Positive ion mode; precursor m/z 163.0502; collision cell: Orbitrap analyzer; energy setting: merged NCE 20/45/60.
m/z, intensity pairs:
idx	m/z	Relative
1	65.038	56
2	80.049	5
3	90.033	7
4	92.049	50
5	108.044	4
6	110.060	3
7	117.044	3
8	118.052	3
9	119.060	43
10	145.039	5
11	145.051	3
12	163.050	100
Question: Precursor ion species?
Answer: [M+H]+
Question: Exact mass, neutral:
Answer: 162.0429
Question: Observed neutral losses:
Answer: H2O (water) to 145.039, CO2 (carbon dioxide) to 119.060
Question: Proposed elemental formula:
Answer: C8H6N2O2
Question: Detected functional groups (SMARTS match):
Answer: carboxylic acid; benzene ring; pyrazole
Question: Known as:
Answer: 1H-indazole-5-carboxylic Acid
Question: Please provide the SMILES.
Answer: c1cc(C(=O)O)cc2cn[nH]c12
